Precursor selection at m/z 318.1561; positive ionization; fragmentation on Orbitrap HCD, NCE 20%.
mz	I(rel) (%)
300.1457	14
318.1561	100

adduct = [M+H]+
formula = C15H19N5O3
precursor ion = C15H20N5O3+
smiles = N(c1ccnc(C)n1)C1COCCC1NC(=O)c1cc(C)on1
